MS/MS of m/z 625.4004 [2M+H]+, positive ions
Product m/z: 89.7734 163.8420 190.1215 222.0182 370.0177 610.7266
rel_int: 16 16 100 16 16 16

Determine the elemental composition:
C18H24N4O
Which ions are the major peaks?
190.1215 C12H16NO+
Can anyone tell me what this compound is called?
3-({[(5-cyclopropyl-4-methyl-4H-1,2,4-triazol-3-yl)methyl](cyclopropylmethyl)amino}methyl)phenol
Deduced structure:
Cn1c(CN(Cc2cccc(O)c2)CC2CC2)nnc1C1CC1
Which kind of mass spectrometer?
Bruker timsTOF Pro 2
Energy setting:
60 eV
Collision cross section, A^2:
242.4
